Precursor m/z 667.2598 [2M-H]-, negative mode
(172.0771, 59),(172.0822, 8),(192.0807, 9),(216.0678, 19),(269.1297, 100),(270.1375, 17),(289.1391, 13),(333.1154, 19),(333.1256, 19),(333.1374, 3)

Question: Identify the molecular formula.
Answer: C17H19FN2O4
Question: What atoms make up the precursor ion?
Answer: C34H37F2N4O8-
Question: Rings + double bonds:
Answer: 9
Question: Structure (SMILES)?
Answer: O=C(O)c1ccc(NC(=O)C2CCCN(C(=O)C3CC3)C2)c(F)c1
Question: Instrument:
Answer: Bruker timsTOF Pro 2
Question: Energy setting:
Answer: 60 eV
Question: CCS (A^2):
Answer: 258.3
